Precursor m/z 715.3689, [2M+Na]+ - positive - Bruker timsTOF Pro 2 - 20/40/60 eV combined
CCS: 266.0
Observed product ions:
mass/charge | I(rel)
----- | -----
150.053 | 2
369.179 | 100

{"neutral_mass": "346.1893", "formula": "C19H26N2O4", "fragments": "369.179 C19H26N2NaO4+", "groups": "carboxylic acid, amide, tertiary amine, benzene ring, pyrrolidine", "smiles": "C1(CNC(=O)CN2CCCC2C(=O)O)(c2ccccc2)CCOCC1"}
